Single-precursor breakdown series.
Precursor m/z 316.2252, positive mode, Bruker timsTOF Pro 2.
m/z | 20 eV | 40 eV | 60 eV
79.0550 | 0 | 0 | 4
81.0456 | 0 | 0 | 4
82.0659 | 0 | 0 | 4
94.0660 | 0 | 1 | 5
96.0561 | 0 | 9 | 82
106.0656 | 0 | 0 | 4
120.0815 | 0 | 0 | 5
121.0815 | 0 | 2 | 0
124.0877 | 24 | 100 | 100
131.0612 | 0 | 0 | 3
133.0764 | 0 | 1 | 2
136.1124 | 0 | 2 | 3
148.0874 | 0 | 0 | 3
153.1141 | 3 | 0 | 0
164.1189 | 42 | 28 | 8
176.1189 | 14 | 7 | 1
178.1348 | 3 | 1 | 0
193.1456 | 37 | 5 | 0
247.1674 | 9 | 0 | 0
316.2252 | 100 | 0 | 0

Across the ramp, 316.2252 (C16H26N7+) is the base peak at the low end and 124.0877 (C6H10N3+) at the high end.
{"adduct": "[M+H]+", "formula": "C16H25N7", "smiles": "c1(C)nn(CC)nc1CN1CCCC1c1ccc(N(C)C)nn1"}
